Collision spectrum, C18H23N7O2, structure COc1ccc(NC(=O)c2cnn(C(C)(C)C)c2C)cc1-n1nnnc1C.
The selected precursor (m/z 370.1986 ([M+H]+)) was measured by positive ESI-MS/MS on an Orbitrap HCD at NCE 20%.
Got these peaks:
mz,intensity,formula
83.0603,37,C4H7N2+
109.0396,100,C5H5N2O+
165.1024,63,C9H13N2O+
176.0820,6,
178.0977,54,C9H12N3O+
179.0814,2,
204.0770,25,
245.1035,5,
268.1198,10,
271.1192,17,
286.1305,54,
290.1393,3,
311.1746,17,
314.1365,24,C14H16N7O2+
370.1988,7,C18H24N7O2+
